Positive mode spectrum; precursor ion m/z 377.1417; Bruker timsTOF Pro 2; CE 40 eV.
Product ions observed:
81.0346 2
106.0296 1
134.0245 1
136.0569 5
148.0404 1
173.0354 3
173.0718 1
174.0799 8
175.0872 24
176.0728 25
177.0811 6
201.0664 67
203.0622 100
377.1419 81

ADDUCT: [M+H]+
FORMULA: C21H17FN4O2
GROUPS: amide, benzene ring, pyrazole, aryl fluoride
NAME: N-(2-cyclopropyl-1,3-benzoxazol-6-yl)-1-(2-fluorophenyl)-5-methyl-1H-pyrazole-4-carboxamide
SMILES: c1ccc(-n2ncc(C(=O)Nc3ccc4nc(C5CC5)oc4c3)c2C)c(F)c1
